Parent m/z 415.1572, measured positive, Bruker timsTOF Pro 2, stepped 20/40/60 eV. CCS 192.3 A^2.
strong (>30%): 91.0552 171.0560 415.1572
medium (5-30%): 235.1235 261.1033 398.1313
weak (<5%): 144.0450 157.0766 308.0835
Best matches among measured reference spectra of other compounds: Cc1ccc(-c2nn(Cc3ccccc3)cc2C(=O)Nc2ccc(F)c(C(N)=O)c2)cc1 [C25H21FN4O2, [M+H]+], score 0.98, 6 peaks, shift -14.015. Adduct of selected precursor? [M+H]+. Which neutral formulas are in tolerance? C24H19FN4O2 (+1.7 ppm), C15H26Cl2F2N6O (-3.4 ppm), C24H28ClO2P (-3.9 ppm), C17H29Cl2F5O (-4.0 ppm), C15H27FN2O8S (+6.5 ppm); 171 CHNOPSFCl formulas within 10 ppm. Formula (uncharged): C24H19FN4O2. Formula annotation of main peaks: 398.1313 C24H17FN3O2+; 308.0835 C17H11FN3O2+; 235.1235 C16H15N2+. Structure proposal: NC(=O)c1cc(NC(=O)c2cn(Cc3ccccc3)nc2-c2ccccc2)ccc1F.
